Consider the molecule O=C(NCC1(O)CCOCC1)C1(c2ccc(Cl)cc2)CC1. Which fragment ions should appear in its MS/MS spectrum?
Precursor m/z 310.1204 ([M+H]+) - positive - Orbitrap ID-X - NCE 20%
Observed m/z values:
96.081:0.10 97.065:0.76 151.031:0.61
179.026:0.25 196.052:0.15 262.099:0.28
274.100:0.05 292.110:1.00
